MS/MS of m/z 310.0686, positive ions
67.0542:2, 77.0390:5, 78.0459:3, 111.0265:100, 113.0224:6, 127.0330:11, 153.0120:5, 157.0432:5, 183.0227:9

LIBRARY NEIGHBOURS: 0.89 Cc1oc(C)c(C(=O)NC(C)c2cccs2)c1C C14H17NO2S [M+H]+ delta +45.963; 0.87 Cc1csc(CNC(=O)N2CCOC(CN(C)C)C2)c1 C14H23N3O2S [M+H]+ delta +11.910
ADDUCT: [M+H]+
NEUTRAL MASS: 309.0606
CANDIDATE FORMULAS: C13H15N3O2S2 (+2.4 ppm), C10H13F6NOS (-2.8 ppm), C9H11F3N5O2P (+3.5 ppm); 65 CHNOPSFCl formulas within 10 ppm
FORMULA: C13H15N3O2S2
FRAGMENTS: 183.0227 C7H7N2O2S+; 157.0432 C6H9N2OS+; 153.0120 C6H5N2OS+; 127.0330 C5H7N2S+; 111.0265 C6H7S+
SMILES: Cc1ccc(CNC(=O)Nc2nc3c(s2)COCC3)s1
INSTRUMENT: Bruker timsTOF Pro 2
COLLISION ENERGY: 40 eV
CCS: 170.0
